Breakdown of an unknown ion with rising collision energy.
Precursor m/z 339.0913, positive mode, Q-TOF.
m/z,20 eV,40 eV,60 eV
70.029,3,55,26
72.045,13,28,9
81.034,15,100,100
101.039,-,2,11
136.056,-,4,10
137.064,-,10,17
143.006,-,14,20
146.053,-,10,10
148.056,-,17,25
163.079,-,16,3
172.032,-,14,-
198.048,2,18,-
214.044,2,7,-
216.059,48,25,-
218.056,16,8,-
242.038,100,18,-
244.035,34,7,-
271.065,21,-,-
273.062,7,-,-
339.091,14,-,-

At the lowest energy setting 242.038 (C11H10ClFNO2+) is the base peak; at the highest, 81.034 (C5H5O+) is.
{"adduct": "[M+H]+", "formula": "C16H16ClFN2O3", "smiles": "O=C(NCc1ccco1)N1CCOC(c2ccc(F)c(Cl)c2)C1", "name": "2-(3-chloro-4-fluorophenyl)-N-[(furan-2-yl)methyl]morpholine-4-carboxamide"}
